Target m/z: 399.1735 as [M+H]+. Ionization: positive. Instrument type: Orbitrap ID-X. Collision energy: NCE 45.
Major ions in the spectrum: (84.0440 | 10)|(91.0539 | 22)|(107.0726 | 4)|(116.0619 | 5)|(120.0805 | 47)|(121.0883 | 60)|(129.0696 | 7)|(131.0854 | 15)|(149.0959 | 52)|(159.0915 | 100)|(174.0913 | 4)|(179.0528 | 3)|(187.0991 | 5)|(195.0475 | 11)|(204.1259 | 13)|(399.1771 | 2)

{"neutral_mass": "398.1664", "precursor_ion": "C22H27N2O3S+", "formula": "C22H26N2O3S", "smiles": "O=S(=O)(NCC1CC(=O)N(c2ccc(C)cc2)C1)c1ccc2c(c1)CCCC2"}
